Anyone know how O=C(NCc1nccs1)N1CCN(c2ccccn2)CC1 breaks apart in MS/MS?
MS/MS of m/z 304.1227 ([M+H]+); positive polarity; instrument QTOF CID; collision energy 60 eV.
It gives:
peakList <- data.frame(mz = c(78.0344, 94.0657, 98.0064, 119.0611, 121.0762, 131.0609, 132.0683, 147.0920),
  intensity = c(36, 7, 100, 13, 59, 5, 5, 5),
  label = c("C5H4N+", NA, "C4H4NS+", "C7H7N2+", "C7H9N2+", "C8H7N2+", "C8H8N2+", "C9H11N2+"))
